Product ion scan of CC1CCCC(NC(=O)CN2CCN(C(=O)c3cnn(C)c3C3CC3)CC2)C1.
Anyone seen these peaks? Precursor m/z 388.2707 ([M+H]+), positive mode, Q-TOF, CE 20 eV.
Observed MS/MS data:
99.0924,11 "C5H11N2+"
121.0767,6 "C7H9N2+"
149.0715,100 "C8H9N2O+"
238.1921,3 "C13H24N3O+"
247.1562,3 "C13H19N4O+"
388.2714,65 "C21H34N5O2+"
Collision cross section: 212.3
